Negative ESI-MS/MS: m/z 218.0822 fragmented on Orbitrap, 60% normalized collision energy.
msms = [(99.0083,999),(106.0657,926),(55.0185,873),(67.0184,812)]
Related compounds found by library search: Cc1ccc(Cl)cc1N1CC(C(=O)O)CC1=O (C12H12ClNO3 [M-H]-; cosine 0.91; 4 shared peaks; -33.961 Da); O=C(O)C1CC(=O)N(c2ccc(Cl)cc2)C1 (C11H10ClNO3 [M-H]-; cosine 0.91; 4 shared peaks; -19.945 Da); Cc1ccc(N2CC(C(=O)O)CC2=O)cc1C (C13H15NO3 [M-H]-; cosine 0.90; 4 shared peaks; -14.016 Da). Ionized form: [M-H]-. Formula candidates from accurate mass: C12H13NO3 (-0.3 ppm), C7H14ClN5O (+3.6 ppm), C6H14N5O2P (+4.4 ppm); 4 CHNOPSFCl formulas within 5 ppm. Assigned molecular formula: C12H13NO3. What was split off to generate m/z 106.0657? C5H4O3. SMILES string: Cc1ccccc1N1CC(C(=O)O)CC1=O.
